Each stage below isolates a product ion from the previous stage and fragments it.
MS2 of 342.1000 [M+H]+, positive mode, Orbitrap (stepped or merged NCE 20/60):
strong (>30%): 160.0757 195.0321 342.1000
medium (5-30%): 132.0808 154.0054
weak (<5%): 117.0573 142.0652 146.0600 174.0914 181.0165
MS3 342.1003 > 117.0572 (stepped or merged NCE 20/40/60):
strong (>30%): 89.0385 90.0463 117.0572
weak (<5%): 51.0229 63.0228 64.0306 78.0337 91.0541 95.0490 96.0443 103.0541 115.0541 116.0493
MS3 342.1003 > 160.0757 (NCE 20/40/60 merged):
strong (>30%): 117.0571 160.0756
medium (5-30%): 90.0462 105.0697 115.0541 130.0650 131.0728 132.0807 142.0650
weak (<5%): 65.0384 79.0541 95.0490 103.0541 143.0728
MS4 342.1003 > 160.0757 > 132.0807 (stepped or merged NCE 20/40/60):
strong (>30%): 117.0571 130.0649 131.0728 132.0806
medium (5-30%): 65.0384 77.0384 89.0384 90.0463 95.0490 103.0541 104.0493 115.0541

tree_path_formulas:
C18H17ClN3O2+ -(C10H10ClN2O2)-> C8H7N+
C18H17ClN3O2+ -(C8H7ClN2O)-> C10H10NO+ -(CO)-> C9H10N+
Give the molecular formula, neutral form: C18H16ClN3O2. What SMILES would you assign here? O=c1cccc2n1CC1CC2CN(c2nc3ccc(Cl)cc3o2)C1.
